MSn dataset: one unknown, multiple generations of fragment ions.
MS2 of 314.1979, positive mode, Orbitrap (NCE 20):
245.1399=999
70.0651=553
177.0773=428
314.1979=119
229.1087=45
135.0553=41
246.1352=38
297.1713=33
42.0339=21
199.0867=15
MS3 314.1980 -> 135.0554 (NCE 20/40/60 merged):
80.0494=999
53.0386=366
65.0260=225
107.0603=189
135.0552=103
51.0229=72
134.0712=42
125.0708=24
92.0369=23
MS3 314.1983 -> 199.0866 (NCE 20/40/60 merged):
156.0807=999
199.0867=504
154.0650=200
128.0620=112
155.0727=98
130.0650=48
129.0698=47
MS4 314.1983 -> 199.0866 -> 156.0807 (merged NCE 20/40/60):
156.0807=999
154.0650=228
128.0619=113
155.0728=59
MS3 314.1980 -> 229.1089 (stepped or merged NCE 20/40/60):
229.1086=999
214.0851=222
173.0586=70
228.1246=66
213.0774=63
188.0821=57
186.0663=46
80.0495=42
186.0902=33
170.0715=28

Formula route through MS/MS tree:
C17H24N5O+ -(C5H11N)-> C12H13N4O+
Question: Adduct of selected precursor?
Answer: [M+H]+
Question: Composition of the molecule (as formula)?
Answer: C17H23N5O
Question: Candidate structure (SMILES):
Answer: n1oc(-c2ccnc(N(C)C3CCCC3)c2)nc1C1(N)CCC1
